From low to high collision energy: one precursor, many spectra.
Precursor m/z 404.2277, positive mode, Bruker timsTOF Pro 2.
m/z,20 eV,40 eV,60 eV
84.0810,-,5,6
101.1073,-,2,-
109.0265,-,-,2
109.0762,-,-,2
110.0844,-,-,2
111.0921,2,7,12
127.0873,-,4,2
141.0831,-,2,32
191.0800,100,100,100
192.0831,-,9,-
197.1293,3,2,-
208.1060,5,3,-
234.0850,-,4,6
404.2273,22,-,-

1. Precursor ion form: [M+H]+
2. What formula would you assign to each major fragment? 191.0800 C8H10F3N2+; 111.0921 C6H11N2+
3. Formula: C18H28F3N5O2
4. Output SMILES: CC(C)C(=O)N1CCC(NC(=O)NC(c2c(C)nn(C)c2C)C(F)(F)F)CC1
